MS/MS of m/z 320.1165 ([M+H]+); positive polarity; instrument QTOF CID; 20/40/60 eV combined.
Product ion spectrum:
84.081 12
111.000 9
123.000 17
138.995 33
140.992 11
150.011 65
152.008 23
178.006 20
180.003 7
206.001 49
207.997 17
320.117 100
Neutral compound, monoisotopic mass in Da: 319.1088. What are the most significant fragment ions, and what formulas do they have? 206.001 C10H5ClNO2+, 178.006 C9H5ClNO+, 150.011 C8H5ClN+, 111.000 C6H4Cl+, 84.081 C5H10N+. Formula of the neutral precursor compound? C16H18ClN3O2. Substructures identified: amide; secondary amine; benzene ring; pyrrolidine; aryl chloride. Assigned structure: c1cccc(-c2ocnc2C(=O)N2CCC(CNC)C2)c1Cl.
